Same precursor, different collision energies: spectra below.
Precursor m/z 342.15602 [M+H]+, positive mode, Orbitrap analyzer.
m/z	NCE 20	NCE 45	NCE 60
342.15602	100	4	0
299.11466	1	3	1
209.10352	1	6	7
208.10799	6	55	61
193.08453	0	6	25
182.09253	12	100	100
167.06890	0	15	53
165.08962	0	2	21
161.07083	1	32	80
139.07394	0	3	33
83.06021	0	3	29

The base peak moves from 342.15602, C17H20N5O3+, at the lowest energy to 182.09253, C8H12N3O2+, at the highest.
Main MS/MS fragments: 208.10799 C10H14N3O2+, 193.08453 C9H11N3O2+, 182.09253 C8H12N3O2+, 167.06890 C7H9N3O2+, 165.08962 C8H11N3O+, 161.07083 C9H9N2O+, 139.07394 C6H9N3O+, 83.06021 C4H7N2+. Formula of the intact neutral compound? C17H19N5O3. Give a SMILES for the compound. COc1cc(OC)nc(N2CCN(c3nc4ccccc4o3)CC2)n1.
